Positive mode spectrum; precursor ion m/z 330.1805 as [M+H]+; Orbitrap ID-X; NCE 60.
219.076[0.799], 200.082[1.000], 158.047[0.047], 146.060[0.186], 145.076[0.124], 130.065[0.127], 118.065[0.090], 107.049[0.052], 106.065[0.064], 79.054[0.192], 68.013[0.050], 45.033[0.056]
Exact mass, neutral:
329.1739
Molecular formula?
C18H23N3O3
Structure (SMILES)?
CCC1(C)COCCN1C(=O)c1cc(=O)n(-c2ccc(C)cc2)[nH]1
